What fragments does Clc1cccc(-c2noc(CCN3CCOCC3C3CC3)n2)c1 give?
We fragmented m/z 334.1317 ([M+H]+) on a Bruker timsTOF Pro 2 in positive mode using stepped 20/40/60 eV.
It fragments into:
peak 85.053 / 7 (C4H7NO+), peak 86.061 / 4 (C4H8NO+), peak 98.061 / 6 (C5H8NO+), peak 110.097 / 2 (C7H12N+), peak 140.108 / 100 (C8H14NO+), peak 334.133 / 6 (C17H21ClN3O2+)
